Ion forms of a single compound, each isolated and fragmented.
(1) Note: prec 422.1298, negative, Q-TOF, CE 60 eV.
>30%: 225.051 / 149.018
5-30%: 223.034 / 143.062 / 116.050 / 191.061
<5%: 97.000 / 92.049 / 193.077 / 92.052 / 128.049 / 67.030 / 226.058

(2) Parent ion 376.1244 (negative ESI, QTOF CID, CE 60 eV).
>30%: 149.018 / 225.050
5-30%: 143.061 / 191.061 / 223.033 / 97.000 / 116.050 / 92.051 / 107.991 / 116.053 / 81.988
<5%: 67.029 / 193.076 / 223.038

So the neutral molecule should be 377.1316 from 422.1298 as [M+HCOO]-; 377.1317 from 376.1244 as [M-H]-.
Q: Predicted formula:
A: C20H19N5OS
Q: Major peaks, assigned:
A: from the [M+HCOO]- precursor, 225.051 C13H9N2S-, 223.034 C13H7N2S-, 149.018 C7H5N2S-, 143.062 C9H7N2-
Q: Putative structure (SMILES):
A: O=C(NCCCn1ccnc1)c1cn(-c2ccccc2)nc1-c1cccs1
